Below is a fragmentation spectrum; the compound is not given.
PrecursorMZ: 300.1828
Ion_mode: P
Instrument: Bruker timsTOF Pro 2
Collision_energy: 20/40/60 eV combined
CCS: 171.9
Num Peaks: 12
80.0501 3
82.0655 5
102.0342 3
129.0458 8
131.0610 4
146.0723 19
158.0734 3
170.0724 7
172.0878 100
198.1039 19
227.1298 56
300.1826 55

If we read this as [M+H]+, the neutral should be 300.1828 - 1.0073 = 299.1755 Da.
Of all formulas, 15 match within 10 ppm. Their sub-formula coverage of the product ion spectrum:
C16H21N5O +3.1 ppm, 100%
C8H25N7O3S +5.2 ppm, 36%
C11H21F4N5 +7.4 ppm, 36%
Second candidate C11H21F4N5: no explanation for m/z 158.0734. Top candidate C16H21N5O: C9H8N3+.
Result: C16H21N5O explains the most MS/MS signal at +3.1 ppm, RDBE 9.
Fragment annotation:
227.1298 C13H15N4+, loss of C3H7NO
198.1039 C12H12N3+, loss of C4H10N2O
172.0878 C10H10N3+, loss of C6H12N2O
170.0724 C10H8N3+, loss of C6H14N2O
146.0723 C8H8N3+, loss of C8H14N2O
129.0458 C8H5N2+, loss of C8H17N3O
82.0655 C5H8N+, loss of C11H14N4O
Fragments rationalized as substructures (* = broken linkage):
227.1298 *CN1CCN(c2nncc3ccccc23)CC1
198.1039 *CCN(CC*)c1nncc2ccccc12
146.0723 *N(*)c1nncc2ccccc12
129.0458 *c1nncc2ccccc12
Formula C16H21N5O - structure CNC(=O)CCN1CCN(c2nncc3ccccc23)CC1.
